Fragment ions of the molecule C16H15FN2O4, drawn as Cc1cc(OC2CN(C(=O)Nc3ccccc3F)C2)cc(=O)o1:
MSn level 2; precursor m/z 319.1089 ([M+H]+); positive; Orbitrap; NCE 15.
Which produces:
intense (30-100%): 56.0493, 127.0388, 193.0771 | moderate (5-30%): 82.0285, 139.0389, 208.0603 | faint (0-5%): 114.0912, 165.0544, 178.0737, 182.0812
